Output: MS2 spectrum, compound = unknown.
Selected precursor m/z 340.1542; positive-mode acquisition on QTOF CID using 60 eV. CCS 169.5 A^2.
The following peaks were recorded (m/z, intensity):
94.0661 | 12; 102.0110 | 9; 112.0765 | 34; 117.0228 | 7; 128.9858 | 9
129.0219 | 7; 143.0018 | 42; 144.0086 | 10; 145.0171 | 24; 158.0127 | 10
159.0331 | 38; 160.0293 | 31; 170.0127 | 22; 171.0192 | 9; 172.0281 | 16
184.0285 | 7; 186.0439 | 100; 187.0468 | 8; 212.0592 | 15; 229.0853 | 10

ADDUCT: [M+H]+
FORMULA: C15H22ClN5O2
GROUPS: lactam; methoxy; tertiary amine; aniline nitrogen; piperazine; pyrimidine; aryl chloride
SMILES: COc1ncc(Cl)c(N2CCN(C3CCNC(=O)CC3)CC2)n1
NAME: 5-[4-(5-chloro-2-methoxypyrimidin-4-yl)piperazin-1-yl]azepan-2-one
